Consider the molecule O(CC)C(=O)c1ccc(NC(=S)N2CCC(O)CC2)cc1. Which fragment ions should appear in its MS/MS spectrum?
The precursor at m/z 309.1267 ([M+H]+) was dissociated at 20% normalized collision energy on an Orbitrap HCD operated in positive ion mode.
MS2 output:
up to 5%: 104.1065, 208.0430, 206.0272, 58.0649 | 5 to 30%: 84.0805, 86.0960 | over 30%: 144.0476, 102.0911, 309.1272
